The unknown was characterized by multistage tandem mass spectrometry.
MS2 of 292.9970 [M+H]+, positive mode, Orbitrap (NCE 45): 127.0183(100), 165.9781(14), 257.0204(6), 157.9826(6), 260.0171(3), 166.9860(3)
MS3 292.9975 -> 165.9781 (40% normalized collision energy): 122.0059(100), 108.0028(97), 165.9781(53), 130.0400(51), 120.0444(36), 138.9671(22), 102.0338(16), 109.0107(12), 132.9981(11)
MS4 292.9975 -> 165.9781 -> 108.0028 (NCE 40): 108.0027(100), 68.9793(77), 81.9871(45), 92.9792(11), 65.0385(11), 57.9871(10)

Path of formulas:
C13H10ClN2S2+ -(C6H6ClN)-> C7H4NS2+ -(CNS)-> C6H4S+
Deduce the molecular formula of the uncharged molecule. C13H9ClN2S2. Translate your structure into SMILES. Nc1ccc(Sc2nc3ccccc3s2)c(Cl)c1. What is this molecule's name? 4-(benzo[d]thiazol-2-ylthio)-3-chloroaniline.
